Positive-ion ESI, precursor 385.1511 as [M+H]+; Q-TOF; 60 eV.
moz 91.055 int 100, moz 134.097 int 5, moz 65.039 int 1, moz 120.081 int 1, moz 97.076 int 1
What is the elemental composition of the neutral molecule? C17H22F2N4O2S. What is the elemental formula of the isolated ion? C17H23F2N4O2S+. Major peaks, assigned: 134.097 C9H12N+; 91.055 C7H7+. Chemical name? 4-benzyl-1-{[1-(2,2-difluoroethyl)-1H-pyrazol-4-yl]sulfonyl}-2-methylpiperazine. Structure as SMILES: CC1CN(Cc2ccccc2)CCN1S(=O)(=O)c1cnn(CC(F)F)c1.
